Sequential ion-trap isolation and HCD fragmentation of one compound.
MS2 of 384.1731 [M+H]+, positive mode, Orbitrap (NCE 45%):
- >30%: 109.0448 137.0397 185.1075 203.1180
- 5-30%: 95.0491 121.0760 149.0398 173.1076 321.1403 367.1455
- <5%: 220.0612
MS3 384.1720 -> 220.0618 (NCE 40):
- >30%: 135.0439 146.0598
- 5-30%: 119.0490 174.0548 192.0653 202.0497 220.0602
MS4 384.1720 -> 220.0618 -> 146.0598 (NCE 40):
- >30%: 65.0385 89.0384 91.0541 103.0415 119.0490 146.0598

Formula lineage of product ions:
C21H23FN3O3+ -(C7H15FNO2)-> C14H8N2O+ -(C5N)-> C9H8NO+
Neutral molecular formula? C21H22FN3O3
Molecular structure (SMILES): NC(=O)C1CCN(c2ccccc2NC(=O)C2Cc3cc(F)ccc3O2)CC1
